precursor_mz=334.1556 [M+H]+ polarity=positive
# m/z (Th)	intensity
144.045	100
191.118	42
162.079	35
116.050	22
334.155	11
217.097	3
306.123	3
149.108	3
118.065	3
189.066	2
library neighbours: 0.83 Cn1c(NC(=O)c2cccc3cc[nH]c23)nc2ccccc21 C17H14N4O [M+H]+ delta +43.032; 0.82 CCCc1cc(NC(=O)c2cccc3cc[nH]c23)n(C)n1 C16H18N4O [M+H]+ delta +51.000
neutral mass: 333.1477
formula: C20H19N3O2
fragments: 217.097 C12H13N2O2+, 191.118 C11H15N2O+, 162.079 C9H10N2O+, 144.045 C9H6NO+, 116.050 C8H6N+
smiles: CCN1C(=O)CCc2cc(NC(=O)c3cccc4cc[nH]c34)ccc21
instrument: Bruker timsTOF Pro 2
collision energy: 40 eV
ccs: 189.8
